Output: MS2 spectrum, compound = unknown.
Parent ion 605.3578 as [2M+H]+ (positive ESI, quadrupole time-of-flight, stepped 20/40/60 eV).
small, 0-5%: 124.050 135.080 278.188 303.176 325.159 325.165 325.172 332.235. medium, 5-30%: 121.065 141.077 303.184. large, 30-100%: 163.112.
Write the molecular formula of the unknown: C16H22N4O2
Proposed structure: COc1ccc(C(NC(=O)Nc2ccn(C)n2)C(C)C)cc1
